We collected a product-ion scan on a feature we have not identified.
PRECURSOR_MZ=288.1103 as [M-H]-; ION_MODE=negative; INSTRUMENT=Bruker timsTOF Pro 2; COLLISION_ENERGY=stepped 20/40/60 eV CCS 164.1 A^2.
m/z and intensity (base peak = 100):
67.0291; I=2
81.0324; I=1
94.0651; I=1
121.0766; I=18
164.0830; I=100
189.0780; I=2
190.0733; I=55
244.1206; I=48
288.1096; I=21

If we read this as [M-H]-, the neutral should be 288.1103 + 1.0073 = 289.1176 Da.
10 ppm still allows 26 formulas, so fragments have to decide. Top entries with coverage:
C13H15N5O3 +0.3 ppm, 100%
C11H20N3O4P -5.4 ppm, 100%
C12H20ClN3O3 -6.0 ppm, 100%
Tied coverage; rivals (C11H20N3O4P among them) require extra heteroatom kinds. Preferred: C13H15N5O3, +0.3 ppm, RDBE 9.
Product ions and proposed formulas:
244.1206 C12H14N5O-, loss of carbon dioxide (CO2)
190.0733 C8H8N5O-, loss of C5H6O2
164.0830 C8H10N3O-, loss of C5H4N2O2
121.0766 C7H9N2-, loss of C6H5N3O3
Substructures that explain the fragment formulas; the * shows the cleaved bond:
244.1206 *Cn1ccc(NC(=O)c2cnn(CC3CC3)c2)n1
164.0830 *NC(=O)c1cnn(CC2CC2)c1
121.0766 *c1cnn(CC2CC2)c1
Correct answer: O=C(O)Cn1ccc(NC(=O)c2cnn(CC3CC3)c2)n1 with formula C13H15N5O3
